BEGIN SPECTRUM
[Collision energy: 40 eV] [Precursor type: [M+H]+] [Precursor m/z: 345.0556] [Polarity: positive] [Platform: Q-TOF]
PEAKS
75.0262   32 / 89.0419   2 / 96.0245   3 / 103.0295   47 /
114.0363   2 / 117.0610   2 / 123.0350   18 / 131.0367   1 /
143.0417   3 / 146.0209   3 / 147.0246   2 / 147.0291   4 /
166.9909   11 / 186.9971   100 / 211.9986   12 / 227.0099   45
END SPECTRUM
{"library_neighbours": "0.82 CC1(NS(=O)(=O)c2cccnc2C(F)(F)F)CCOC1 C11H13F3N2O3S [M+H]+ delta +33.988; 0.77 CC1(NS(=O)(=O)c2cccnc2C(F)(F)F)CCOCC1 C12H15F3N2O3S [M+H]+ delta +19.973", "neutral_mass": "344.0476", "formula": "C11H15F3N2O3S2", "rdbe": "4", "smiles": "CSC(CO)C(C)NS(=O)(=O)c1cccnc1C(F)(F)F", "name": "N-[4-hydroxy-3-(methylsulfanyl)butan-2-yl]-2-(trifluoromethyl)pyridine-3-sulfonamide"}
